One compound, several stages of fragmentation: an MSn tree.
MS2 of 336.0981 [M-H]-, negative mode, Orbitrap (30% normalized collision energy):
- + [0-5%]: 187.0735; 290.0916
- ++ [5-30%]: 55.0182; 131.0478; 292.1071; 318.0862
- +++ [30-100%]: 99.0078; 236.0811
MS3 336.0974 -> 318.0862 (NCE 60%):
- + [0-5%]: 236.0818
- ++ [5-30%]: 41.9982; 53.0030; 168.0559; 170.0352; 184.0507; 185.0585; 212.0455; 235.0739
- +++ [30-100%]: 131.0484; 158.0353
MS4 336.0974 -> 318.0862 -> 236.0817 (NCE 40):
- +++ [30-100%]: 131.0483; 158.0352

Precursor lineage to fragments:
C18H14N3O4- -(H2O)-> C18H12N3O3- -(C4H2O2)-> C14H10N3O-
- Give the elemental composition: C18H15N3O4
- Proposed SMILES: O=C(O)CCC(=O)Nc1ccc2c(cnn2C(=O)c2ccccc2)c1
- Molecule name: 4-[(1-benzoyl-1H-indazol-5-yl)amino]-4-oxobutanoic acid
